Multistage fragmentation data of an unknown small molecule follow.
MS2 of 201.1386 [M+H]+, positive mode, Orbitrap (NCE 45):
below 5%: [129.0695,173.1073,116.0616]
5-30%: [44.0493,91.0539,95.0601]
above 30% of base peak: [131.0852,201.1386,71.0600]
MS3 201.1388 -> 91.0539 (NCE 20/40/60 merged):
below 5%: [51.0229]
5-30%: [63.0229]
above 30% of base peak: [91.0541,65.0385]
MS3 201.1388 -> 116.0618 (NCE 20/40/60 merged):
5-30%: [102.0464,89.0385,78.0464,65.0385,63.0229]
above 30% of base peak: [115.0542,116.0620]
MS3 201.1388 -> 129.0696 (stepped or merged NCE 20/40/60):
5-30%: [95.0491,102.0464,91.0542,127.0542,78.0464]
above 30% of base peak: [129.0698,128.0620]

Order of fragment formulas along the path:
C13H17N2+ -(C6H10N2)-> C7H7+
C13H17N2+ -(C4H9N2)-> C9H8+
C13H17N2+ -(C3H8N2)-> C10H9+
{"formula": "C13H16N2", "name": "Lopac-T-4264", "smiles": "c12ccccc1C(C1=NCCN1)CCC2"}
